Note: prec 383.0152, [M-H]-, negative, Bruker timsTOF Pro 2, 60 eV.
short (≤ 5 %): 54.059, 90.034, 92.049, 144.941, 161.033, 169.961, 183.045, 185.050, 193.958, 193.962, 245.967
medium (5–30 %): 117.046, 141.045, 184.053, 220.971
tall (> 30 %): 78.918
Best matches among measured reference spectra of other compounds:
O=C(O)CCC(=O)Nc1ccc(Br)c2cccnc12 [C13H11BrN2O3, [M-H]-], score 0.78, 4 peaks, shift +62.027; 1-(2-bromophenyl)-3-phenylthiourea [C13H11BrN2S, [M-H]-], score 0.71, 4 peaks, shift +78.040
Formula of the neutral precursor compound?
C17H13BrN4O2
Annotated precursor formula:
C17H12BrN4O2-
Formula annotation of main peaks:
220.971 C9H6BrN2-, 184.053 C10H6N3O-, 141.045 C9H5N2-, 117.046 C7H5N2-, 78.918 Br-
Is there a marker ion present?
78.918 = bromide
Which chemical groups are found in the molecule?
amide; benzene ring; pyrazole; aryl bromide
Deduced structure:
c1(NC(=O)c2cnn(-c3cccc(Br)c3)c2)ccccc1C(N)=O
